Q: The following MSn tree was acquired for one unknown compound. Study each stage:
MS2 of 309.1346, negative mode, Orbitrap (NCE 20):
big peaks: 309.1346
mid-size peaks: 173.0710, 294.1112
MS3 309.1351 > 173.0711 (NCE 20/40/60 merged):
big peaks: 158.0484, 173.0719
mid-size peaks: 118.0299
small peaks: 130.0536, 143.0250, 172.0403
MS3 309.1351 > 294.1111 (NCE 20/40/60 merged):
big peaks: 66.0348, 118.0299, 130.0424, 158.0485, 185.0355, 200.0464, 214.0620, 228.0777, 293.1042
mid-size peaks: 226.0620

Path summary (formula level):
C17H17N4O2- -(C7H8N2O)-> C10H9N2O-
C17H17N4O2- -(CH3)-> C16H14N4O2-
Adduct	[M-H]-
Formula	C17H18N4O2
Smiles	O=C(NCCn1cccc1)c1cn[nH]c1-c1ccc(OC)cc1
Name	3-(4-methoxyphenyl)-N-[2-(1H-pyrrol-1-yl)ethyl]-1H-pyrazole-4-carboxamide
